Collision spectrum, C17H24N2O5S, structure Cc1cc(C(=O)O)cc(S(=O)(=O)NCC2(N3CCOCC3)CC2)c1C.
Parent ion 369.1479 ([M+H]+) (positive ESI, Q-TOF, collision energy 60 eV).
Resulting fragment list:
68.049:4[C4H6N+] 82.065:3[C5H8N+] 84.081:12[C5H10N+] 97.077:3[C5H9N2+] 100.077:11[C5H10NO+] 112.076:100[C6H10NO+] 140.107:11[C8H14NO+]
Collision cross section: 184.0
